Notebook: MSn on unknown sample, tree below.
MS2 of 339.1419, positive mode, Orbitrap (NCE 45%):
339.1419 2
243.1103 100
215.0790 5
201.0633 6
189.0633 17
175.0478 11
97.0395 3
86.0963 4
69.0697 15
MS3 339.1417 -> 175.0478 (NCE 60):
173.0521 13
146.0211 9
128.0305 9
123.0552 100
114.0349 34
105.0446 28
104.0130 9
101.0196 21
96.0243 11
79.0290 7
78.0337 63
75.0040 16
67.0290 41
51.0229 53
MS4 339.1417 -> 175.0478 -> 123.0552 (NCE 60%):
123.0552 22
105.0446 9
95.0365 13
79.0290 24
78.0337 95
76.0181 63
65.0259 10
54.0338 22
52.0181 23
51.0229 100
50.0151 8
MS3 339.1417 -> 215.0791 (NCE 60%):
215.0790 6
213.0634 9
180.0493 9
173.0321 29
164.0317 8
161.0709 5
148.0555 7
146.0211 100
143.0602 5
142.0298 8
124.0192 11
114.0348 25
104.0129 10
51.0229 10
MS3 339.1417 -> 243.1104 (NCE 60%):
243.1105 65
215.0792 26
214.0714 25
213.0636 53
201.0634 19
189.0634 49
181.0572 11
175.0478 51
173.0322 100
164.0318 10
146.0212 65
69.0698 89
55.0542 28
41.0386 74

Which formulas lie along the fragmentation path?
C16H18F3N4O+ -(C9H12N2O)-> C7H6F3N2+
C16H18F3N4O+ -(C6H8N2O)-> C10H10F3N2+
C16H18F3N4O+ -(C4H4N2O)-> C12H14F3N2+
By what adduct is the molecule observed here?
[M+H]+
Which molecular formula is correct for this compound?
C16H17F3N4O
Best-matching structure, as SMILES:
FC(F)(F)c1cc(N2CCC(COc3cnccn3)CC2)ccn1
